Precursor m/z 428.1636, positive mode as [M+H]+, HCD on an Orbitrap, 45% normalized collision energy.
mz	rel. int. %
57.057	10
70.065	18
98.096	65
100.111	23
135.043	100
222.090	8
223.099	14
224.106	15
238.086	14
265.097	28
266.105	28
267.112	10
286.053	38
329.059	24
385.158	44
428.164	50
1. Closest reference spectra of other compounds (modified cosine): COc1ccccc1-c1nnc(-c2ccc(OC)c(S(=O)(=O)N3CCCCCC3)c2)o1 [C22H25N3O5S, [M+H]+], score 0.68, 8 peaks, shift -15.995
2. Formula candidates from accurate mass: C22H25N3O4S (-0.6 ppm), C15H19F6N7O (+1.9 ppm), C16H27ClF5NO4 (+3.4 ppm), C14H23F6N3O5 (+5.0 ppm); 93 CHNOPSFCl formulas within 5 ppm
3. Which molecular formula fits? C22H25N3O4S
4. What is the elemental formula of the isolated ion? C22H26N3O4S+
5. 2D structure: n1nc(-c2ccc(OC)cc2)oc1-c1ccc(C)c(S(=O)(=O)N2CCCCCC2)c1
6. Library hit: 1-{5-[5-(4-METHOXYPHENYL)-1,3,4-OXADIAZOL-2-YL]-2-METHYLBENZENESULFONYL}AZEPANE
